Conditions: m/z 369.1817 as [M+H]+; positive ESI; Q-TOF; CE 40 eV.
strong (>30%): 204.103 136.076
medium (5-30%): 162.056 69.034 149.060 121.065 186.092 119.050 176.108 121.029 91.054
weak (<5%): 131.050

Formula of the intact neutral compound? C21H24N2O4
Which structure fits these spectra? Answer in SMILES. C(C)Oc1ccccc1C(=O)NC(C)c1ccc2c(c1)OC(CC)C(=O)N2
Title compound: 2-ethoxy-N-[1-(2-ethyl-3-oxo-3,4-dihydro-2H-1,4-benzoxazin-7-yl)ethyl]benzamide
